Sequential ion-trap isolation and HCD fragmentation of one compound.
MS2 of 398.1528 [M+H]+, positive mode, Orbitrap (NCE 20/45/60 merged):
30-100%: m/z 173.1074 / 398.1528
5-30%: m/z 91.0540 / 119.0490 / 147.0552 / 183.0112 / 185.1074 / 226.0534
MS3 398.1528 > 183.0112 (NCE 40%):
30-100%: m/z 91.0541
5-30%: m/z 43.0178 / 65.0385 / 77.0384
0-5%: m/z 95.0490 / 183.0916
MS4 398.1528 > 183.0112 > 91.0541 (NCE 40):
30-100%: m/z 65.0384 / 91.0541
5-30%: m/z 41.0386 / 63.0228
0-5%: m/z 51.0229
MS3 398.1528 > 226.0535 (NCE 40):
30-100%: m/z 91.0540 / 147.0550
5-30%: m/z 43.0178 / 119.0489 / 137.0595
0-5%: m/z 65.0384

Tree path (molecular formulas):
C21H24N3O3S+ -(C13H17N3)-> C8H7O3S+ -(CO3S)-> C7H7+
C21H24N3O3S+ -(C11H12N2)-> C10H12NO3S+
1. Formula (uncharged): C21H23N3O3S
2. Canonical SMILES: CC(=O)c1ccc(S(=O)(=O)NCCn2nc(C)c(-c3ccccc3)c2C)cc1
